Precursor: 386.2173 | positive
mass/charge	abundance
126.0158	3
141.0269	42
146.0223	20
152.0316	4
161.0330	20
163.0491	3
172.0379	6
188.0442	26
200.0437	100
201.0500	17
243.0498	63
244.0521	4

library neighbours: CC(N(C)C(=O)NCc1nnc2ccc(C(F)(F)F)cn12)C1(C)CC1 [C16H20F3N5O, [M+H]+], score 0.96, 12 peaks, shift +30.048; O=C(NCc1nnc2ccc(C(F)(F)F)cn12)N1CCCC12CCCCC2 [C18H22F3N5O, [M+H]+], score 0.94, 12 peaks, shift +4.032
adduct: [M+H]+
formula: C18H26F3N5O
fragments: 243.0498 C9H6F3N4O+; 200.0437 C8H5F3N3+; 188.0442 C7H5F3N3+
rdbe: 7
smiles: CC(C)CN(CC(C)(C)C)C(=O)NCc1nnc2ccc(C(F)(F)F)cn12
instrument: Bruker timsTOF Pro 2
collision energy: 60 eV
ccs: 191.8
